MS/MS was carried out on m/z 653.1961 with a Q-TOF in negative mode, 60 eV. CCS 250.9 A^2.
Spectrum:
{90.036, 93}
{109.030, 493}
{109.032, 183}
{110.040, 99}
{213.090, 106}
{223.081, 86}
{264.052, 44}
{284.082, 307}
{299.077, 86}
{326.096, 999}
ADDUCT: [2M-H]-
NEUTRAL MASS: 327.1019
FORMULA: C17H14FN3O3
PRECURSOR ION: C34H27F2N6O6-
SMILES: c1cccc(F)c1-n1ncc(NC(=O)c2cc(O)cc(O)c2)c1C
